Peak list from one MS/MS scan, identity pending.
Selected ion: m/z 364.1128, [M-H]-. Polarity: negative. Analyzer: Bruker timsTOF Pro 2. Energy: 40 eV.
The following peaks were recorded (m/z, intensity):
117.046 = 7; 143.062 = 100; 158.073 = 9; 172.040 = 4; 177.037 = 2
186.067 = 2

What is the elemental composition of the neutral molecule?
C20H19N3O2S
Molecule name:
N-[1-(1H-1,3-benzodiazol-2-yl)ethyl]-3-[(methylsulfanyl)methyl]-1-benzofuran-2-carboxamide
Structural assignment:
CSCc1c(C(=O)NC(C)c2nc3ccccc3[nH]2)oc2ccccc12
